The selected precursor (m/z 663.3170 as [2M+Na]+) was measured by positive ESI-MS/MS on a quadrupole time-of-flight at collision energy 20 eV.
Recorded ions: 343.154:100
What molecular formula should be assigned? C19H20N4O
